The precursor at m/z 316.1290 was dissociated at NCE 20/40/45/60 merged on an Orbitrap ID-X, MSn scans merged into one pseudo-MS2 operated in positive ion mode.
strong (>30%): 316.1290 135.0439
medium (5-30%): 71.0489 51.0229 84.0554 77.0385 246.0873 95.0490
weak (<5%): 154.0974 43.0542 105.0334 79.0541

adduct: [M+H]+
formula: C16H17N3O4
precursor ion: C16H18N3O4+
fragments: 246.0873 C12H12N3O3+, 154.0974 C7H12N3O+, 135.0439 C8H7O2+, 95.0490 C6H7O+, 84.0554 C3H6N3+, 77.0385 C6H5+, 71.0489 C4H7O+, 51.0229 C4H3+
groups: amide, benzene ring, pyrazole
smiles: O=C(Cc1ccc2c(c1)OCO2)Nc1cnn(C2CCOC2)c1
